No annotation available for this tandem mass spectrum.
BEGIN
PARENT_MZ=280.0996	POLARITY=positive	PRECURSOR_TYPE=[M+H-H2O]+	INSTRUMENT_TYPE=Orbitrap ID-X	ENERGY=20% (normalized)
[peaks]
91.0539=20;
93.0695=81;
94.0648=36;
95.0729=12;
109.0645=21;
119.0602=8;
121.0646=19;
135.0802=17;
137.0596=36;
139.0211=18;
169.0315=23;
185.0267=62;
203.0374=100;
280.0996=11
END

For [M+H-H2O]+ the neutral molecule weighs 280.0996 + 17.0033 = 297.1029.
How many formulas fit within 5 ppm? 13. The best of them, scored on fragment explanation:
C8H20N5O3PS +1.5 ppm, 64%
C11H17F2NO6 +1.7 ppm, 53%
C14H19NO4S -2.0 ppm, 76%
C12H13F2N5O2 -2.8 ppm, 66%
C13H17FN3O2P -4.6 ppm, 61%
Discriminating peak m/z 139.0211: C14H19NO4S explains as C7H7OS+; C12H13F2N5O2 has no candidate.
Scoring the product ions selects C14H19NO4S (mass error -2.0 ppm, RDBE 6).
Fragment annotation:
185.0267 C8H9O3S+, loss of C6H9N
169.0315 C8H9O2S+, loss of C6H9NO
109.0645 C7H9O+, loss of C7H9NO2S
94.0648 C6H8N+, loss of C8H10O3S
93.0695 C7H9+, loss of C7H9NO3S
These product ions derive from COc1ccc(C)cc1S(=O)(=O)N1CC(O)(C2CC2)C1, molecular formula C14H19NO4S.
